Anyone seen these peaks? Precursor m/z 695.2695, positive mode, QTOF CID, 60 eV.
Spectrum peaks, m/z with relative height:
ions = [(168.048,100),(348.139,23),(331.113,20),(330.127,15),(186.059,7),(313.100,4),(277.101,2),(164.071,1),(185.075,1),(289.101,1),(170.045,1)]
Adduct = [2M+H]+
Formula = C17H21N3O3S
Fragments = 330.127 C17H20N3O2S+, 313.100 C17H17N2O2S+, 168.048 C8H10NOS+
Smiles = CC(C)(C)c1nc(C(=O)Nc2ccc(OCCC(N)=O)cc2)cs1
